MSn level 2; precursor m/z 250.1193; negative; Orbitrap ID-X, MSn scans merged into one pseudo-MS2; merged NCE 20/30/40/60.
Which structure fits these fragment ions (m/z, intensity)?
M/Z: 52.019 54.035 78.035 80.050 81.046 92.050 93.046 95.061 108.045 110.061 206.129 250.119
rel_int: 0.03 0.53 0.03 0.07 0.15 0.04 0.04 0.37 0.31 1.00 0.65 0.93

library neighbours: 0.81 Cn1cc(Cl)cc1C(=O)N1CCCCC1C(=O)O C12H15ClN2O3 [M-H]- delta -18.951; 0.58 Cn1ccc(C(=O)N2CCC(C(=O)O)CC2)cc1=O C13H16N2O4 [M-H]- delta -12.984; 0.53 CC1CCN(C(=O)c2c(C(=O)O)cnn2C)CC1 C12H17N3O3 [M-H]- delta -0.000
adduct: [M-H]-
candidate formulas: C10H19F2N3S (-0.8 ppm), C12H17N3O3 (-1.7 ppm), C7H18ClN7O (+1.8 ppm)
formula: C12H17N3O3
groups: carboxylic acid; amide; piperidine; pyrazole
smiles: Cc1cc(C(=O)N2CCCCC2C(=O)O)n(C)n1
